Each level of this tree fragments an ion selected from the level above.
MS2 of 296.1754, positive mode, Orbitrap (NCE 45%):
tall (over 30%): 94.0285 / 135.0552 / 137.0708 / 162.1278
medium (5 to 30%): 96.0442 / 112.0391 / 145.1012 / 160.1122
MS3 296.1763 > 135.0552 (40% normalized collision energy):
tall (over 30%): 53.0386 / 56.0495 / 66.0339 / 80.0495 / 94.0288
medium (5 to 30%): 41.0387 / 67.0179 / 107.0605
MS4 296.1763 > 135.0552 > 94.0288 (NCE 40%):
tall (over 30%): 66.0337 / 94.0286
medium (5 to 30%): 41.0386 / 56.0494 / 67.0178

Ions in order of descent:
C18H22N3O+ -(C11H15N)-> C7H7N2O+ -(C2H3N)-> C5H4NO+
adduct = [M+H]+
formula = C18H21N3O
smiles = Cc1nc(C)ncc1C(=O)N1CCC(Cc2ccccc2)C1
